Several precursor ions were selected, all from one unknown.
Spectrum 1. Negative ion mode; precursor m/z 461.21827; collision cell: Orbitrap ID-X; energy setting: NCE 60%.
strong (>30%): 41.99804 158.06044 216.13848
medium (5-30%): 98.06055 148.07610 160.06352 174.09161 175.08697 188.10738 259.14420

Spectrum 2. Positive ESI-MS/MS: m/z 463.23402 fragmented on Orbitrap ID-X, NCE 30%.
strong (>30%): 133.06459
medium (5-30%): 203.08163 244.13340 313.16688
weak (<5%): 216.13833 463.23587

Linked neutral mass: 462.2255 from 461.21827 as [M-H]-; 462.2267 from 463.23402 as [M+H]+
Question: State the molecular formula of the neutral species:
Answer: C26H30N4O4
Question: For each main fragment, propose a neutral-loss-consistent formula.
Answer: from the [M+H]+ precursor, 313.16688 C17H21N4O2+; 244.13340 C15H18NO2+; 203.08163 C11H11N2O2+; 133.06459 C9H9O+
Question: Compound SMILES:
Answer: Cc1cc(C)cc(C(=O)N2CCCC(C(=O)NCc3cccc(C4(C)NC(=O)NC4=O)c3)C2)c1
